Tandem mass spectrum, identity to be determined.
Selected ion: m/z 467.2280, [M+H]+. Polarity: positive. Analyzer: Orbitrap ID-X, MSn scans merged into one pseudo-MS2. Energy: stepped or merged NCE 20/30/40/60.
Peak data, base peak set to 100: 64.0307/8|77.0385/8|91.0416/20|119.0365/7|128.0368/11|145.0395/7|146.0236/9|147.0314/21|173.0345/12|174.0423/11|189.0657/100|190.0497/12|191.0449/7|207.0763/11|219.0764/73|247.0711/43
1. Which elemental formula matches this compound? C25H30N4O5
2. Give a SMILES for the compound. COc1cc2ncn(CC(=O)NC(C(=O)NCCc3ccccc3)C(C)C)c(=O)c2cc1OC
